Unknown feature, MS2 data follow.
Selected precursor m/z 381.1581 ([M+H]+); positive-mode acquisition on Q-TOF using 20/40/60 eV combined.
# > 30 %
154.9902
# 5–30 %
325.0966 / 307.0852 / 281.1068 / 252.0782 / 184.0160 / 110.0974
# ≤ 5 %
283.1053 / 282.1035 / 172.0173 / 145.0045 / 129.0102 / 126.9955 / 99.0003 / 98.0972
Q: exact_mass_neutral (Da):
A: 380.1503
Q: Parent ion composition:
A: C19H26ClN2O4+
Q: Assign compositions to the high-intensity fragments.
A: 281.1068 C14H18ClN2O2+, 252.0782 C13H15ClNO2+, 154.9902 C7H4ClO2+
Q: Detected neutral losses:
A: C5H8O2 (a Boc group, as isobutene + CO2) to 281.1068
Q: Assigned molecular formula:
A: C19H25ClN2O4
Q: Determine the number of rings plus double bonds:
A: 8
Q: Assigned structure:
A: C(=O)(OC(C)(C)C)N1CCC2(CC1)CCN2C(=O)c1ccc(O)c(Cl)c1
Q: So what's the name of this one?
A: tert-butyl 1-(3-chloro-4-hydroxybenzoyl)-1,7-diazaspiro[3.5]nonane-7-carboxylate
